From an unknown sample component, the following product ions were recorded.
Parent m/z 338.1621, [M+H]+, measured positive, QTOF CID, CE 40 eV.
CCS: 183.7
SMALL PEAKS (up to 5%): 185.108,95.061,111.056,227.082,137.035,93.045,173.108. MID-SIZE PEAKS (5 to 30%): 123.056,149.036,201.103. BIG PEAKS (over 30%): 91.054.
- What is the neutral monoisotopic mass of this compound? 337.1539
- Ion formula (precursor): C18H20N5O2+
- For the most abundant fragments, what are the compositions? 201.103 C12H13N2O+, 185.108 C12H13N2+, 149.036 C7H5N2O2+, 123.056 C6H7N2O+, 91.054 C7H7+
- Give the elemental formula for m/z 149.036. C7H5N2O2+
- Neutral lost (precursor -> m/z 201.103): C6H7N3O
- Key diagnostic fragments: 91.054 = benzyl/tropylium
- Which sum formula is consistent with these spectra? C18H19N5O2
- RDBE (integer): 12
- Annotated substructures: urea, benzene ring, pyridine, pyrazole
- Inferred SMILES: Cn1nccc1CNC(=O)Nc1ccnc(OCc2ccccc2)c1
